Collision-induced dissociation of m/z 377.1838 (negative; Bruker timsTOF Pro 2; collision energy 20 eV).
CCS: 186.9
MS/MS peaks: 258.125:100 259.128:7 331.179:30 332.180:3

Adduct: [M+HCOO]-
Identify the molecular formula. C17H24N4O3
Which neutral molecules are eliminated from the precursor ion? CH2O2 (formic acid from the adduct) to 331.179
Annotation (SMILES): CNC(=O)CC1(O)CCCN(C(=O)c2cnc(C)nc2C2CC2)C1
Name: 2-[1-(4-cyclopropyl-2-methylpyrimidine-5-carbonyl)-3-hydroxypiperidin-3-yl]-N-methylacetamide
